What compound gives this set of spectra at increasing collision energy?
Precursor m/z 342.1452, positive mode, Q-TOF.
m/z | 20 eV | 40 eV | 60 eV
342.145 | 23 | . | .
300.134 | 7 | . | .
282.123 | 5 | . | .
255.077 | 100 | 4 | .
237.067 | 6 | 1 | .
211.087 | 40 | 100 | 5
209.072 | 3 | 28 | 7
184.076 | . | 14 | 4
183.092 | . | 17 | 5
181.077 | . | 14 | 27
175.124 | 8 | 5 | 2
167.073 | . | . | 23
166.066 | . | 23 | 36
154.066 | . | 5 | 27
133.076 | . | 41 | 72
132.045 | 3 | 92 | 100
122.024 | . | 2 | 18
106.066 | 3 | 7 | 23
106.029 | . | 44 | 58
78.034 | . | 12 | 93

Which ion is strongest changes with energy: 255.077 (C14H11N2O3+) at the low end, 132.045 (C8H6NO+) at the high end.
1. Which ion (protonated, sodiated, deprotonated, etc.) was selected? [M+H]+
2. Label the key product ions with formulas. 255.077 C14H11N2O3+; 211.087 C13H11N2O+; 209.072 C13H9N2O+; 183.092 C12H11N2+; 181.077 C12H9N2+; 133.076 C8H9N2+; 132.045 C8H6NO+; 122.024 C6H4NO2+
3. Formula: C18H19N3O4
4. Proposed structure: CCN(Cc1ccccc1NC(=O)c1ccc(C(=O)O)nc1)C(C)=O
5. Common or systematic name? 5-({2-[(N-ethylacetamido)methyl]phenyl}carbamoyl)pyridine-2-carboxylic acid
